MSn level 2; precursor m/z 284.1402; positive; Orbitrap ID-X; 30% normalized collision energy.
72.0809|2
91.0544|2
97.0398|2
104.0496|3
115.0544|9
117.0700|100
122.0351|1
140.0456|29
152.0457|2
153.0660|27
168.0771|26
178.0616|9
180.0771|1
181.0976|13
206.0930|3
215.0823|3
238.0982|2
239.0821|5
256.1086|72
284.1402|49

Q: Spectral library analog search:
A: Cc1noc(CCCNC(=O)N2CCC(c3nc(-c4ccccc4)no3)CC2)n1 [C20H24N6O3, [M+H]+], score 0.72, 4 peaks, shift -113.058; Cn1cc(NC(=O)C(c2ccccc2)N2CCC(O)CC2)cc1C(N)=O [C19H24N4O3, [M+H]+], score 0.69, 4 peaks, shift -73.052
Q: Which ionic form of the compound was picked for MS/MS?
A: [M+H]+
Q: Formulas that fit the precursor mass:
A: C11H20F3N3S (-0.3 ppm), C14H22NO3P (-2.8 ppm), C16H17N3O2 (+3.0 ppm); 9 CHNOPSFCl formulas within 5 ppm
Q: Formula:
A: C16H17N3O2
Q: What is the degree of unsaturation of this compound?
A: 10
Q: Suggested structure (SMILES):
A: CCOC(=O)c1cnc(NC2(c3ccccc3)CC2)nc1
